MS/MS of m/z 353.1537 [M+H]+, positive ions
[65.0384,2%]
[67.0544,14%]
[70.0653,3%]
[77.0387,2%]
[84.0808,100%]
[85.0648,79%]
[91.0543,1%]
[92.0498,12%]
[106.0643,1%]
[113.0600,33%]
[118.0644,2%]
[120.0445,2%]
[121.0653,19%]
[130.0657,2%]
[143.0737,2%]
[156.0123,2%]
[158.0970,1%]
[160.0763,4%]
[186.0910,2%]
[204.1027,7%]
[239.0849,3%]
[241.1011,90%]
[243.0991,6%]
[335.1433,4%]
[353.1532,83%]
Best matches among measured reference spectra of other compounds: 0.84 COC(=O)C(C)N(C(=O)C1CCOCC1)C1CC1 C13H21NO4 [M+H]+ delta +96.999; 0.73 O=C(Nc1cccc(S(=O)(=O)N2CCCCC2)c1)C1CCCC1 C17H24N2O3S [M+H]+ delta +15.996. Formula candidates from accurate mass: C25H20O2 (+0.3 ppm), C17H24N2O4S (+2.1 ppm), C20H20F4O (+4.0 ppm), C9H23ClF2N6O4 (+7.6 ppm); 69 CHNOPSFCl formulas within 10 ppm. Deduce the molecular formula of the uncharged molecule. C17H24N2O4S. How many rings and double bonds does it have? 7. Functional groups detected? amide, sulfonamide, benzene ring, piperidine. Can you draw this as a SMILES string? O=C(Nc1cccc(S(=O)(=O)N2CCCCC2)c1)C1CCOCC1. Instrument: Bruker timsTOF Pro 2. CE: 20/40/60 eV combined. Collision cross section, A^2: 185.2.
